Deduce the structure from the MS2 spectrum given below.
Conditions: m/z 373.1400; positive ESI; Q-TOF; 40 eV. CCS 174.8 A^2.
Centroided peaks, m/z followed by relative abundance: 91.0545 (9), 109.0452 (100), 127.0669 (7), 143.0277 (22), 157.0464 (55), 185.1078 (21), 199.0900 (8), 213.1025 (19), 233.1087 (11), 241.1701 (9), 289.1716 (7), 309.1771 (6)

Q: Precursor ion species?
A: [M+H]+
Q: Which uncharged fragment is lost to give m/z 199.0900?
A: C8H8F2O2
Q: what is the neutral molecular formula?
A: C17H22F2N2O3S
Q: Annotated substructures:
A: benzene ring, imidazole
Q: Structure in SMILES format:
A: CCCCn1c(S(=O)(=O)Cc2ccccc2OC(F)F)nc(C)c1C
